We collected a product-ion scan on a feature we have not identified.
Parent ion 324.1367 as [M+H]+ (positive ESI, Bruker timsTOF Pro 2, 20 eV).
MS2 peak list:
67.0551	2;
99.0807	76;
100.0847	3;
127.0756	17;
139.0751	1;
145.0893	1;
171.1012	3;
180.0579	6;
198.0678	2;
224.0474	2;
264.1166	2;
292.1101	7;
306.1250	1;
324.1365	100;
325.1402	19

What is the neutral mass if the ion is [M+H]+? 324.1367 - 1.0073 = 323.1294 Da.
formula_candidates=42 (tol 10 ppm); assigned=C17H22ClNO3; error=+1.9 ppm; rdbe=7
Fragments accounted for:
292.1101 C16H19ClNO2+, loss of methanol (CH4O)
180.0579 C10H11ClN+, loss of C7H12O3
127.0756 C7H11O2+, loss of C10H12ClNO
99.0807 C6H11O+, loss of C11H12ClNO2
Annotated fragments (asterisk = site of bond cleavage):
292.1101 *CC1(C(=O)N2CCOC(c3ccc(Cl)cc3)C2)CCC1
127.0756 *C(=O)C1(COC)CCC1
99.0807 *C1(COC)CCC1
The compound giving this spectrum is 2-(4-chlorophenyl)-4-[1-(methoxymethyl)cyclobutanecarbonyl]morpholine, C17H22ClNO3, SMILES COCC1(C(=O)N2CCOC(c3ccc(Cl)cc3)C2)CCC1.
